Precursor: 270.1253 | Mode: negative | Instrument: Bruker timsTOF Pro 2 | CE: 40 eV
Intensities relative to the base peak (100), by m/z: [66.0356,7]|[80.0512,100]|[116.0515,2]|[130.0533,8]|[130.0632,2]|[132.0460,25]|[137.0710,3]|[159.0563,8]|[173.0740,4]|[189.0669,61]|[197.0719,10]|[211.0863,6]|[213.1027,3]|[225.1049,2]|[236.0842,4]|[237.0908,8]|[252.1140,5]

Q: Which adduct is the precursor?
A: [M-H]-
Q: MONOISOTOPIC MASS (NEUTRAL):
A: 271.1321
Q: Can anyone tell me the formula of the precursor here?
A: C15H16N3O2-
Q: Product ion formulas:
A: 237.0908 C14H11N3O-, 197.0719 C12H9N2O-, 189.0669 C10H9N2O2-, 159.0563 C9H7N2O-, 132.0460 C8H6NO-, 130.0533 C8H6N2-, 80.0512 C5H6N-, 66.0356 C4H4N-
Q: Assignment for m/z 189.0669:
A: C10H9N2O2-
Q: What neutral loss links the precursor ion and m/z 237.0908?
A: CH5O
Q: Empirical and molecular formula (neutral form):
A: C15H17N3O2
Q: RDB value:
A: 9
Q: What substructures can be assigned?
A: amide; benzene ring
Q: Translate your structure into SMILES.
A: CNC(=O)c1cc(C)ccc1NC(=O)c1cccn1C
